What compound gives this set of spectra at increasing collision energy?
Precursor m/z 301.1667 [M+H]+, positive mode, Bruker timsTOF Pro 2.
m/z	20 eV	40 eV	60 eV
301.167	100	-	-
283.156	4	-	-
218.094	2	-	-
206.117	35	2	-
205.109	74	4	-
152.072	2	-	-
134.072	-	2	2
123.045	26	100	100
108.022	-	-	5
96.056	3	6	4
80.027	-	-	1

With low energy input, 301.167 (C16H21N4O2+) is the prominent product ion; with high energy input, 123.045 (C7H7O2+) is.
1. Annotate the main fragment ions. 206.117 C12H16NO2+; 205.109 C10H13N4O+; 123.045 C7H7O2+
2. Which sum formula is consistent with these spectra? C16H20N4O2
3. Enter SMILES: CCc1ccc(C(=O)N2CCC(Nc3cccnn3)CC2)o1
